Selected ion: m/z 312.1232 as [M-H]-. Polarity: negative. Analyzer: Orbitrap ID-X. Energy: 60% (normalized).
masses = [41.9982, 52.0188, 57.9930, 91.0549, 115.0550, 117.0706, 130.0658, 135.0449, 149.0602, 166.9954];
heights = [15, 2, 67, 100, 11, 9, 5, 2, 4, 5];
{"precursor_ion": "C18H18NO4-", "diagnostic_ions": "41.9982 = cyanate", "formula": "C18H19NO4", "rdbe": "10", "class": "Phenylpropanoids and polyketides / Phenylpropanoic acids", "name": "CPA inhibitor", "smiles": "O=C(O)C(Cc1ccccc1)CN(O)C(=O)Cc1ccccc1"}
